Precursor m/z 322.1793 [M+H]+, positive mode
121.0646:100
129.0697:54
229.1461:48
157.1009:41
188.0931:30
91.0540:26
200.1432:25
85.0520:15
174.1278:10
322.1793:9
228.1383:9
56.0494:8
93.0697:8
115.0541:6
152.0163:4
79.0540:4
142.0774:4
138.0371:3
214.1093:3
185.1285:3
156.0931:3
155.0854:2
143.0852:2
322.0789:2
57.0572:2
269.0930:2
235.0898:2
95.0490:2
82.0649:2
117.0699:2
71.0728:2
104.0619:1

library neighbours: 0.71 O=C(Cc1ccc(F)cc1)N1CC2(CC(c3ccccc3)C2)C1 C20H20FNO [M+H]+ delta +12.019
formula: C21H23NO2
precursor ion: C21H24NO2+
fragments: 229.1461 C15H19NO+, 129.0697 C10H9+, 121.0646 C8H9O+
smiles: CC(Oc1ccccc1)C(=O)N1CC2(CC(c3ccccc3)C2)C1
instrument: Orbitrap ID-X
collision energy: NCE 30%
